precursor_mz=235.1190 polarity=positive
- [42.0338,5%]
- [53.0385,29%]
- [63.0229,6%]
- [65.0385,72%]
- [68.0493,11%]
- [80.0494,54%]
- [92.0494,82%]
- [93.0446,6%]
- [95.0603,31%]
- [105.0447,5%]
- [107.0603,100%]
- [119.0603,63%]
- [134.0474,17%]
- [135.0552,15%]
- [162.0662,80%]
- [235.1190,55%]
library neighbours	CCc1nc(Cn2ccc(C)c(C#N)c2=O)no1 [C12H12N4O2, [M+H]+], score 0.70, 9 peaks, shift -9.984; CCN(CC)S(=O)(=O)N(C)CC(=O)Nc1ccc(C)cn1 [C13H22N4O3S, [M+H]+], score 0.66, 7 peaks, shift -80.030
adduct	[M+H]+
candidate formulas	C11H14N4O2 (+0.2 ppm), C11H22OS2 (+2.2 ppm), C6H15ClN8 (+3.9 ppm), C8H15FN4O3 (-4.7 ppm)
formula	C11H14N4O2
precursor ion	C11H15N4O2+
groups	carboxylic acid, imidazole, pyrazole
smiles	CCc1nccn1-c1c(C(=O)O)c(C)nn1C
instrument	Orbitrap ID-X, MSn scans merged into one pseudo-MS2
collision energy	stepped or merged NCE 20/40/45/60
